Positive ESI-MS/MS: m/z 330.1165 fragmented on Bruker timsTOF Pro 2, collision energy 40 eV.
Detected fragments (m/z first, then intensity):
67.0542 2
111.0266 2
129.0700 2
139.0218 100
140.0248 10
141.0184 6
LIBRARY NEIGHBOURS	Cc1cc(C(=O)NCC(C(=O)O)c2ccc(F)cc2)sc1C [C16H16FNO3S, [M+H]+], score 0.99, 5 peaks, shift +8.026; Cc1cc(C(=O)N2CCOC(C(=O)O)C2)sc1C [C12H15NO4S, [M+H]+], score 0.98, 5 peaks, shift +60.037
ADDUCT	[M+H]+
FORMULA	C18H19NO3S
FRAGMENTS	139.0218 C7H7OS+
RDBE	10
GROUPS	carboxylic acid, amide, benzene ring, pyrrolidine, thiophene
SMILES	c1(C2CN(C(=O)c3cc(C)c(C)s3)CC2C(=O)O)ccccc1
